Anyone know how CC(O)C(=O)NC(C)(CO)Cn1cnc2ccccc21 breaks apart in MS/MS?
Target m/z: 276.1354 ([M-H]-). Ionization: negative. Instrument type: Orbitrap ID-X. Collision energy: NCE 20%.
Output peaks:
88.040=38; 117.045=100; 167.081=2; 204.113=15; 276.134=86
